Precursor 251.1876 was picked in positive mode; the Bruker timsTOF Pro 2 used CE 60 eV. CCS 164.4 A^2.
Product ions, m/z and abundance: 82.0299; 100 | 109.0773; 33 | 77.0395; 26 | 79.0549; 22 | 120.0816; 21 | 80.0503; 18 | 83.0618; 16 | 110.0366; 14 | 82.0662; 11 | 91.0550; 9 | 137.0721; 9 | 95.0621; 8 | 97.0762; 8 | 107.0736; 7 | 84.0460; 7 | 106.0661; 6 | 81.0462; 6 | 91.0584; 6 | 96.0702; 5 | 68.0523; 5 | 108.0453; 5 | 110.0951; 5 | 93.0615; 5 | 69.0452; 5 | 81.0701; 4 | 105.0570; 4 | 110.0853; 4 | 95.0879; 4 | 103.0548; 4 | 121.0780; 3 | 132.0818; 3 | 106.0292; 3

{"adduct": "[M+H]+", "formula": "C13H22N4O", "smiles": "CCCCC1CCCC1NC(=O)c1cn(C)nn1", "name": "N-(2-butylcyclopentyl)-1-methyl-1H-1,2,3-triazole-4-carboxamide"}
